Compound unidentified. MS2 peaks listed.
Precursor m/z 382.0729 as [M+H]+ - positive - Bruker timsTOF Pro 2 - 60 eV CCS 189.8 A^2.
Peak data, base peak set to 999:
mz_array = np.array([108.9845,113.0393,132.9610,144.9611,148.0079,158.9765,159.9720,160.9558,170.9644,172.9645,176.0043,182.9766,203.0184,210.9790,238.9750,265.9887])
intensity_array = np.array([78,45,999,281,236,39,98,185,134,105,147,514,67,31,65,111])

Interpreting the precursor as [M+H]+ gives M = 382.0729 - 1.0073, i.e. 381.0656 Da.
How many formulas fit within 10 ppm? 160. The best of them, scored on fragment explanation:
C14H16N5O4PS -1.1 ppm, 96%
C15H22Cl2NO4P -1.9 ppm, 95%
C9H16F4N5O3PS +2.3 ppm, 96%
C17H17Cl2N3O3 +2.4 ppm, 96%
Tied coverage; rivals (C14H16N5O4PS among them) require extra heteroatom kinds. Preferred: C17H17Cl2N3O3, +2.4 ppm, RDBE 10.
Main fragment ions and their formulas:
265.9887 C11H6Cl2N3O+, loss of C6H12O2
160.9558 C6H3Cl2O+, loss of C11H15N3O2
144.9611 C6H3Cl2+, loss of C11H15N3O3
132.9610 C5H3Cl2+, loss of C12H15N3O3
108.9845 C6H2Cl+, loss of C11H16ClN3O3
Likely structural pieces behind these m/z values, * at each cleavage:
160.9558 *Oc1cccc(Cl)c1Cl
144.9611 *c1cccc(Cl)c1Cl
Answer: 4-[6-(2,3-dichlorophenoxy)pyridazine-3-carbonyl]-3-ethylmorpholine; C17H17Cl2N3O3; CCC1COCCN1C(=O)c1ccc(Oc2cccc(Cl)c2Cl)nn1
